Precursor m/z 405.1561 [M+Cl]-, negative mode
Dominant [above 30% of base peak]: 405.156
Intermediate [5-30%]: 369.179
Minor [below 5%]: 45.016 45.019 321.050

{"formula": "C19H25F3N2O2", "fragments": "369.179 C19H24F3N2O2-", "smiles": "CCC(C)C(NC(C)=O)C(=O)NC1CC(c2ccc(C(F)(F)F)cc2)C1", "instrument": "Orbitrap ID-X", "collision_energy": "15% (normalized)"}
